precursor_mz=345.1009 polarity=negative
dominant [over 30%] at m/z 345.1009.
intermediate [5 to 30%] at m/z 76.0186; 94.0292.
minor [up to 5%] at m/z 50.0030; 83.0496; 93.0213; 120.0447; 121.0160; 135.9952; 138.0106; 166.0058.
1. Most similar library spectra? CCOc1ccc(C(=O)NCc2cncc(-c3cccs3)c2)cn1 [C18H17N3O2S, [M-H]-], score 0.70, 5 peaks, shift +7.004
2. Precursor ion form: [M-H]-
3. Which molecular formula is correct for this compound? C18H19ClN2O3
4. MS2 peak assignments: 166.0058 C8H5ClNO-; 94.0292 C5H4NO-; 76.0186 C5H2N-
5. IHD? 10
6. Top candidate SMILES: O=C(NCc1ccc(Cl)cc1)c1ccc(OCC2CCCO2)nc1
7. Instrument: Orbitrap ID-X
8. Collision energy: merged NCE 20/45/60
